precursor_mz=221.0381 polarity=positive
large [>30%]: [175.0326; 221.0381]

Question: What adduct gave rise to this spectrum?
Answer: [M+H]+
Question: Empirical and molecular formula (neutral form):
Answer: C10H8N2O2S
Question: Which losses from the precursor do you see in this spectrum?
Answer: CH2O2 (formic acid (or H2O + CO)) to 175.0326
Question: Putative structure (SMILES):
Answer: n1c(CC(=O)O)csc1-c1ccccn1
Question: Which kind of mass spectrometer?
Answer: Orbitrap ID-X
Question: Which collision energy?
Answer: NCE 20
